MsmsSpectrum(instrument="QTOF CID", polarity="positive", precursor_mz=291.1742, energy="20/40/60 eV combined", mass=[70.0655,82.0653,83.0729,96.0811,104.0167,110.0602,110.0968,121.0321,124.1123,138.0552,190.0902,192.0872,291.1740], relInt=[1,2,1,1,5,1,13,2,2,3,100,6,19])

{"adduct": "[M+H]+", "neutral_mass": "290.1664", "candidate_formulas": "C13H26N2O3S (+1.8 ppm), C15H24F2O3 (-8.4 ppm), C13H23FN2O4 (+9.4 ppm); 14 CHNOPSFCl formulas within 10 ppm", "formula": "C13H26N2O3S", "rdbe": "2", "smiles": "N1(C(C)C(=O)NC(C)CC)CCC(C)S(=O)(=O)CC1"}
